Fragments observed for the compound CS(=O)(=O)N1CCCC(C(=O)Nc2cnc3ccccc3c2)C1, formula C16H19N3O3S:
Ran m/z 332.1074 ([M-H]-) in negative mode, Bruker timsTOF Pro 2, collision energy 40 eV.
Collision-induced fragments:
120.011:104 143.062:871 254.130:999
